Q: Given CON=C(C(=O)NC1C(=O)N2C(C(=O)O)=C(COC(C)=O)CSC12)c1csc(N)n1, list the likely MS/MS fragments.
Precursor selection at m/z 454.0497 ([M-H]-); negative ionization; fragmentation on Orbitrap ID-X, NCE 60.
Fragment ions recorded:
STRONG (>30%): 57.9753 [CNS-] 59.0135 [C2H3O2-] 81.9753 [C3NS-] 96.9863 [C3HN2S-] 122.9894 [C4HN3S-] 123.9971 [C4H2N3S-] 163.0079 [C6H3N4S-]. MEDIUM (5-30%): 41.9982 [CNO-] 65.0142 [C3HN2-] 91.0298 92.0251 98.0068 [C4H4NS-] 116.0378 117.0203 135.9970 [C5H2N3S-] 137.0051 [C5H3N3S-] 148.0389 150.0128 [C6H4N3S-] 151.0082 [C5H3N4S-] 175.0257.
